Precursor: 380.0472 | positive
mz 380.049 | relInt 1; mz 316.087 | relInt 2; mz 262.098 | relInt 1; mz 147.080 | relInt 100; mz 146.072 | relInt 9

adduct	[M+H]+
neutral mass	379.0394
formula	C16H14ClN3O4S
fragments	146.072 C8H8N3+
name	4-chloro-3-{[5-cyano-2-(methylamino)phenyl]sulfamoyl}-5-methylbenzoic acid
smiles	CNc1ccc(C#N)cc1NS(=O)(=O)c1cc(C(=O)O)cc(C)c1Cl
instrument	Bruker timsTOF Pro 2
collision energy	20 eV
ccs	184.2
